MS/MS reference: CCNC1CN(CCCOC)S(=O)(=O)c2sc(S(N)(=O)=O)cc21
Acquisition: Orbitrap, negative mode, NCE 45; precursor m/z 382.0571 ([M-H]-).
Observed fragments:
[77.965] 100 NO2S-
[217.010] 7 C7H9N2O2S2-
[80.980] 4 C4HS-
[159.952] 4 C4H2NO2S2-
[303.083] 3 C12H19N2O3S2-
[154.032] 3
[194.063] 3
[136.022] 2 C7H6NS-
